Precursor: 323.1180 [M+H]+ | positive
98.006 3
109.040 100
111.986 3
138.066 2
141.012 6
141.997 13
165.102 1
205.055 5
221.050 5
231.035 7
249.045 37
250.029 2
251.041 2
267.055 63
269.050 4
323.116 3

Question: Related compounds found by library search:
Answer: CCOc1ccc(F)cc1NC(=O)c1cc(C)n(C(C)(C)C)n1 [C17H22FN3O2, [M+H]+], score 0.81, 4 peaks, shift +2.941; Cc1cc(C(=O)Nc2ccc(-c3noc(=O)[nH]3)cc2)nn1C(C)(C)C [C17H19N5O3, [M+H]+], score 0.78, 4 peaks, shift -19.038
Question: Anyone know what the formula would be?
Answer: C14H18N4O3S
Question: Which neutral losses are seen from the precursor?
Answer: C4H8 (butene) to 267.055
Question: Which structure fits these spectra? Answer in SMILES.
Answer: Cc1cc(C(=O)NCc2nc(C(=O)O)cs2)nn1C(C)(C)C
Question: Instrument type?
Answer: Bruker timsTOF Pro 2
Question: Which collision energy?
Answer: 20/40/60 eV combined
Question: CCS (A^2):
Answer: 180.8
